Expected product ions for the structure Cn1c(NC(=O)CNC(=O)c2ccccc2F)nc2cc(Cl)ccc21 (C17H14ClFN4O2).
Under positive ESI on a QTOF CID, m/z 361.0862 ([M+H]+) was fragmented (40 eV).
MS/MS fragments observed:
• 95.029,"3" "C6H4F+"
• 123.025,"72" "C7H4FO+"
• 147.080,"7"
• 152.051,"4" "C8H7FNO+"
• 167.025,"4"
• 182.049,"100"
• 194.049,"9"
CCS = 182.8
